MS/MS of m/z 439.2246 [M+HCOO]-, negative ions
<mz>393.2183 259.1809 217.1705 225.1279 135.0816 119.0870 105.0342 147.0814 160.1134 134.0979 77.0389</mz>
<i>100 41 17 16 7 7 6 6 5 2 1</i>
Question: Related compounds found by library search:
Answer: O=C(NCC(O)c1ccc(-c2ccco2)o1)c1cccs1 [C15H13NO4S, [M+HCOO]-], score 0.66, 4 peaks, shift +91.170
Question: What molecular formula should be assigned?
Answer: C24H30N2O3
Question: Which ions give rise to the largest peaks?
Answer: 393.2183 C24H29N2O3-; 259.1809 C16H23N2O-; 225.1279 C16H17O-; 217.1705 C14H21N2-; 135.0816 C9H11O-
Question: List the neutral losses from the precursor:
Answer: CH2O2 (formic acid from the adduct) to 393.2183
Question: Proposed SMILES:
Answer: c1c(OC(C(=O)NC2CCN(C(C)=O)CC2)c2ccccc2)cccc1C(C)C
Question: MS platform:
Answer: Bruker timsTOF Pro 2
Question: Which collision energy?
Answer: stepped 20/40/60 eV
Question: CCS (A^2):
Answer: 211.1
